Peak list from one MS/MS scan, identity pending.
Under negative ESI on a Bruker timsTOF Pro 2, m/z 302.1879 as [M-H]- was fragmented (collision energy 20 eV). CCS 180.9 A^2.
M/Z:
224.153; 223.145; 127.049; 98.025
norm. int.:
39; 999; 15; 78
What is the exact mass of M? 303.1947. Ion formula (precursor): C17H24N3O2-. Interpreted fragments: 224.153 C12H20N2O2-, 223.145 C12H19N2O2-, 98.025 C4H4NO2-. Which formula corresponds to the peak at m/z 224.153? C12H20N2O2-. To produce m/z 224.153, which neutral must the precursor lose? C5H4N. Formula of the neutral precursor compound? C17H25N3O2. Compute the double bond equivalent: 7. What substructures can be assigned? amide; lactam. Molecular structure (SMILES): O=C(NCc1ccc[nH]1)C1CC(=O)N(C2CCCCCC2)C1.
